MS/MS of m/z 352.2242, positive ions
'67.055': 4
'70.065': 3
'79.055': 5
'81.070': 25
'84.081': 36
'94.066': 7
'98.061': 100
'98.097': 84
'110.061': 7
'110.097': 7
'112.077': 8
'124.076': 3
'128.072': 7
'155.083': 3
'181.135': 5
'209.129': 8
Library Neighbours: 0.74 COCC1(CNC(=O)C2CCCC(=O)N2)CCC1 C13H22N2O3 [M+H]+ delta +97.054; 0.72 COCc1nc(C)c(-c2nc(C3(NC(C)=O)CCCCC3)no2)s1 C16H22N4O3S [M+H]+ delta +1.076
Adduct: [M+H]+
Candidate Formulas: C19H25N7 (-0.6 ppm), C18H29N3O4 (+3.2 ppm), C18H32ClF2NO (+8.2 ppm), C14H31FN5O2P (-8.6 ppm), C15H31ClFN5O (-9.1 ppm); 25 CHNOPSFCl formulas within 10 ppm
Formula: C18H29N3O4
Fragments: 98.097 C6H12N+; 98.061 C5H8NO+; 84.081 C5H10N+
Smiles: O=C(NC1(C(=O)O)CCCCC1)C1CCCN(C(=O)N2CCCC2)C1
Instrument: Bruker timsTOF Pro 2
Collision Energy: 60 eV
Ccs: 185.5
